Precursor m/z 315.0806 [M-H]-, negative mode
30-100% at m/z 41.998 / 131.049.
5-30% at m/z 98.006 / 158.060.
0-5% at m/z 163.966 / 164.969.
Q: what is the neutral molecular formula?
C16H16N2O3S
For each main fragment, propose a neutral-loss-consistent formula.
98.006 C4H4NS-; 41.998 CNO-
SMILES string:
COC(CNC(=O)Nc1cccs1)c1cc2ccccc2o1
MS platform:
Orbitrap ID-X
CE:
NCE 60
